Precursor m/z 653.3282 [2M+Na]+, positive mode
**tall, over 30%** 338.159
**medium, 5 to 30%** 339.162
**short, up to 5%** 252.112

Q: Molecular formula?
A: C16H21N5O2
Q: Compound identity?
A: 2-{2-[3-(methoxymethyl)-1H-1,2,4-triazol-5-yl]piperidine-1-carbonyl}-6-methylpyridine
Q: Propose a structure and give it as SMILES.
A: COCc1n[nH]c(C2CCCCN2C(=O)c2cccc(C)n2)n1
Q: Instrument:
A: Bruker timsTOF Pro 2
Q: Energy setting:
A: 40 eV
Q: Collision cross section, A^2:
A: 244.6
